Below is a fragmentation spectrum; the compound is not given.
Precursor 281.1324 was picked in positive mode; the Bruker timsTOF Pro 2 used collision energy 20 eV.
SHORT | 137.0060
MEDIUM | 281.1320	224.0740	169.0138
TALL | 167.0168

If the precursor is [M+H]+, then M = 281.1324 - 1.0073 = 280.1251 Da.
Of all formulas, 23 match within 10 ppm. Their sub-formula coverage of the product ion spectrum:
C7H20N8S2 -0.4 ppm, 91%
C12H14F2N6 +1.2 ppm, 94%
C14H20N2O2S +2.1 ppm, 94%
C9H21ClN6S +5.1 ppm, 94%
C11H18F2N2O4 +5.9 ppm, 94%
The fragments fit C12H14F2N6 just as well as C14H20N2O2S, but the true formula is C14H20N2O2S (+2.1 ppm, RDBE 6).
Fragment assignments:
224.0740 C11H14NO2S+, loss of C3H7N
167.0168 C8H7O2S+, loss of C6H14N2
137.0060 C7H5OS+, loss of C7H16N2O
Annotated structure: 3,5-dimethyl-1-{4H,6H,7H-thieno[3,2-c]pyran-2-carbonyl}piperazine (C14H20N2O2S), CC1CN(C(=O)c2cc3c(s2)CCOC3)CC(C)N1
